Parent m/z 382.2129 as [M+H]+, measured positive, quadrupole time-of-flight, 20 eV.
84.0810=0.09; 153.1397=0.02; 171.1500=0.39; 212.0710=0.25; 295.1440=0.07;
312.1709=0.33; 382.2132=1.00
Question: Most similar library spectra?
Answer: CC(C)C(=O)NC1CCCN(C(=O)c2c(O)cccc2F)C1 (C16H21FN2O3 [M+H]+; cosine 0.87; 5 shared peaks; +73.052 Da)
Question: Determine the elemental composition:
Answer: C22H27N3O3
Question: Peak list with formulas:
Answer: 312.1709 C18H22N3O2+, 295.1440 C18H19N2O2+, 212.0710 C13H10NO2+, 171.1500 C9H19N2O+, 84.0810 C5H10N+
Question: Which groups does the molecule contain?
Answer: amide; benzene ring; pyridine; piperidine
Question: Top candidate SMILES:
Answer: CCCC(=O)NC1CCCN(C(=O)c2cc(-c3ccccc3)c(C)[nH]c2=O)C1
